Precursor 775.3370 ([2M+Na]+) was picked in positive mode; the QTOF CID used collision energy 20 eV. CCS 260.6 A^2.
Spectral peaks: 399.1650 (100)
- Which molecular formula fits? C18H24N4O5
- From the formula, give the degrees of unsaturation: 9
